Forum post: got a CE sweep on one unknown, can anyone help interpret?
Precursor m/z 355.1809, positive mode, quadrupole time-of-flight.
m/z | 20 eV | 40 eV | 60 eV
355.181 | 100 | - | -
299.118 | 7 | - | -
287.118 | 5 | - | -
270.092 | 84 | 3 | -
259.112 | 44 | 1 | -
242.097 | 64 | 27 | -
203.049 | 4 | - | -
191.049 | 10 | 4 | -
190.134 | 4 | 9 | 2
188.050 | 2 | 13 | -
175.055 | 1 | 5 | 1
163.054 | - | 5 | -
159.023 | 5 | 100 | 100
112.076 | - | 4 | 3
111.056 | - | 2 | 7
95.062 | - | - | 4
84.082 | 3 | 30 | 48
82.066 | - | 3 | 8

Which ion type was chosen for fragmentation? [M+H]+
Which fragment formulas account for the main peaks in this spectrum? 270.092 C11H16N3O3S+, 259.112 C11H19N2O3S+, 242.097 C10H16N3O2S+, 84.082 C5H10N+
Formula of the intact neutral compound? C16H26N4O3S
Putative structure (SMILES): CCC1CCN1C(=O)C1CCCN(S(=O)(=O)c2c(C)n[nH]c2C)C1
